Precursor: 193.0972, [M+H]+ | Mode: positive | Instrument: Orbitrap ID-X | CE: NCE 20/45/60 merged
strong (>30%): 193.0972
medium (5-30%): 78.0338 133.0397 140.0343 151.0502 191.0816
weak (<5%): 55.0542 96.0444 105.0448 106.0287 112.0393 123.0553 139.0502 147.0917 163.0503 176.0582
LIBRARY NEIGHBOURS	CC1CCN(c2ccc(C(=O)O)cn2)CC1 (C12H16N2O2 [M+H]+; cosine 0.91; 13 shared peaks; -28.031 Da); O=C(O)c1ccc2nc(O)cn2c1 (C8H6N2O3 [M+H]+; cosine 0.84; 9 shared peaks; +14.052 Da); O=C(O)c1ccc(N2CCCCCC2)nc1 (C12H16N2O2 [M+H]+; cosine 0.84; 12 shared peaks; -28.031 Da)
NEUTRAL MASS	192.0899
FORMULA	C10H12N2O2
SMILES	O=C(O)c1ccc(N2CCCC2)nc1
